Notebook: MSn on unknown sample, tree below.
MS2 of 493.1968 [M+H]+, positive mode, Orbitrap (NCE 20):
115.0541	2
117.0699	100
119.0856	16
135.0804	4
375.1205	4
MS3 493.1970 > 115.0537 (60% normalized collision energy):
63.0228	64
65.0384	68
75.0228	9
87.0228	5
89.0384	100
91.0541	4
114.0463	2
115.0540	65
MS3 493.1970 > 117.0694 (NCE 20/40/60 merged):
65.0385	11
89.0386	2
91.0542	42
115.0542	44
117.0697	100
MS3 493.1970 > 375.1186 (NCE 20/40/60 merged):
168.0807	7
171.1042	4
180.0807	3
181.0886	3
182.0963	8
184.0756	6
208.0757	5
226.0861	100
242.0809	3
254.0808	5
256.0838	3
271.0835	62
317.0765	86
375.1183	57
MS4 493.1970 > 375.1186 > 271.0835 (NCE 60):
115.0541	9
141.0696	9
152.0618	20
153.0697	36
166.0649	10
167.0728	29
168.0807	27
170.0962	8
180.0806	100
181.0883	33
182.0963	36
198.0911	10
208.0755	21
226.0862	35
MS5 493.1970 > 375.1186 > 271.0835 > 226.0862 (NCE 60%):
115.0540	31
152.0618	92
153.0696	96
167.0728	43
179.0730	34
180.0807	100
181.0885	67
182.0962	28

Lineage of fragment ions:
C27H29N2O7+ -(C18H22N2O7)-> C9H7+
C27H29N2O7+ -(C18H20N2O7)-> C9H9+
C27H29N2O7+ -(C9H10)-> C18H19N2O7+ -(C3H6NO3)-> C15H13NO4+ -(CHO2)-> C14H12NO2+
Q: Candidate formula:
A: C27H28N2O7
Q: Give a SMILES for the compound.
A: COCCOC(=O)C1=C(C)NC(C)=C(C(=O)OCC=Cc2ccccc2)C1c1cccc([N+](=O)[O-])c1
Q: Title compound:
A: cilnidipine
